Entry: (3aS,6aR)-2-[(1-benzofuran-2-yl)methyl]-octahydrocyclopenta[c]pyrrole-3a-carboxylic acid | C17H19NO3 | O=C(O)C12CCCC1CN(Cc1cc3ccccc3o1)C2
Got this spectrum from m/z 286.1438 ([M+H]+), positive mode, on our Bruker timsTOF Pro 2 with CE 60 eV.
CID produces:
{77.0385, 41.9} <C6H5+>, {102.0466, 4.3} <C8H6+>
{103.0542, 24.4} <C8H7+>, {105.0337, 6.1} <C7H5O+>
{131.0495, 100.0} <C9H7O+>
Collision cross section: 167.2
